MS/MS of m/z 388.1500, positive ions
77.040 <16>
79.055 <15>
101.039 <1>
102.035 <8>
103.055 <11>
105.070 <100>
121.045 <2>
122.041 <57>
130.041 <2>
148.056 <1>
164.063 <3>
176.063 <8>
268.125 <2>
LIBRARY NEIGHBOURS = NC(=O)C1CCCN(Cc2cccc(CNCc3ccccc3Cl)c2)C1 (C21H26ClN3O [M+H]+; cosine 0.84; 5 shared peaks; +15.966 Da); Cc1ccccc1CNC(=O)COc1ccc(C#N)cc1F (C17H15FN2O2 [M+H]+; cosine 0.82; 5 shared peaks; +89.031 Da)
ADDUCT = [M+H]+
NEUTRAL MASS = 387.1417
FORMULA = C20H22FN3O2S
FRAGMENTS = 176.063 C9H7FN3+, 164.063 C8H7FN3+, 105.070 C8H9+
SMILES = Cc1ccccc1CS(=O)(=O)c1nnc(-c2ccccc2F)n1CC(C)C
INSTRUMENT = Bruker timsTOF Pro 2
COLLISION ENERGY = 60 eV
CCS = 183.2
